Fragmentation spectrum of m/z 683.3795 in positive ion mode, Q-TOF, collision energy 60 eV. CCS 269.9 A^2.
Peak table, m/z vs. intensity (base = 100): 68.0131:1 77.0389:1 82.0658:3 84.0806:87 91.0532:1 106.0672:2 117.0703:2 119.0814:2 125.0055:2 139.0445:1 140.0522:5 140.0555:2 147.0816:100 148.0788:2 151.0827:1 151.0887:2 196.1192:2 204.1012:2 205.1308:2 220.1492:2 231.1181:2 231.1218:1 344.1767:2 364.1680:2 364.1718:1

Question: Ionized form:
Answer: [2M+H]+
Question: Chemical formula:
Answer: C18H23N5O2
Question: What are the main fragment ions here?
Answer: 147.0816 C10H11O+; 84.0806 C5H10N+
Question: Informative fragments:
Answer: 84.0806 = tetrahydropyridinium (piperidine type)
Question: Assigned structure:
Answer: COc1cccc2c1CCC2NC(=O)c1cn(C2CCNCC2)nn1
